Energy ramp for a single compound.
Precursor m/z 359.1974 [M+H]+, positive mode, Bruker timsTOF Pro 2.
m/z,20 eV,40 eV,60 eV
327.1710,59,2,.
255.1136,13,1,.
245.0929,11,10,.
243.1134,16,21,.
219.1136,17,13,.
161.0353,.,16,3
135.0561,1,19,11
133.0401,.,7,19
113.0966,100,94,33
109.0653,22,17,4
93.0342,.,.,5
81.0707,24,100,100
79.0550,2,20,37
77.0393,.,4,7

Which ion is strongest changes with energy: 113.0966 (C7H13O+) at the low end, 81.0707 (C6H9+) at the high end.
1. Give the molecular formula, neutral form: C20H26N2O4
2. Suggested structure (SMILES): COC1(c2nc(-c3ccc(OC4CCOCC4)cc3)no2)CCCCC1
